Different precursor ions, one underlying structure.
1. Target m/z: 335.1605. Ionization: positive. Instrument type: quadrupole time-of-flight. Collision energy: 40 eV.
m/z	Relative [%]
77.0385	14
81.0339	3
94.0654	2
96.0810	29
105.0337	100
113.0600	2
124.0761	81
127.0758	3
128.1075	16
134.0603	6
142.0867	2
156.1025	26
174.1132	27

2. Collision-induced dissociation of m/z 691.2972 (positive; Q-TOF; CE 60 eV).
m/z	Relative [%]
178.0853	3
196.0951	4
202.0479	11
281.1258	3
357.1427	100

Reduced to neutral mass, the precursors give 334.1532 from 335.1605 as [M+H]+; 334.1540 from 691.2972 as [2M+Na]+.
Question: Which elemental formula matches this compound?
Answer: C17H22N2O5
Question: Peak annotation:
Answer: from the [M+H]+ precursor, 174.1132 C8H16NO3+; 156.1025 C8H14NO2+; 124.0761 C7H10NO+; 105.0337 C7H5O+; 96.0810 C6H10N+
Question: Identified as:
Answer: 3-(methoxymethyl)-1-[2-(phenylformamido)acetyl]piperidine-3-carboxylic acid
Question: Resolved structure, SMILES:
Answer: COCC1(C(=O)O)CCCN(C(=O)CNC(=O)c2ccccc2)C1
